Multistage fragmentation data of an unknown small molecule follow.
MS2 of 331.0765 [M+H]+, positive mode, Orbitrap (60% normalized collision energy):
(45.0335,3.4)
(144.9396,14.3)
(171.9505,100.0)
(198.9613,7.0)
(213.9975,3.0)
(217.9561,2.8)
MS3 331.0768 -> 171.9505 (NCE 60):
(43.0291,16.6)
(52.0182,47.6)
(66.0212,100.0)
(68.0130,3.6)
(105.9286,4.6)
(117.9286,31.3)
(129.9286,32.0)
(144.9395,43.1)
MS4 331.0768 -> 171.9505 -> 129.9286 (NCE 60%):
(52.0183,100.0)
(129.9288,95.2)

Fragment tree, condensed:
C12H20BrN4O2+ -(C8H17NO2)-> C4H3BrN3+ -(CH2N2)-> C3HBrN+
- Which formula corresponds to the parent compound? C12H19BrN4O2
- Candidate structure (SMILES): C(=O)(NCCCOC)c1nc(NC(C)C)ncc1Br
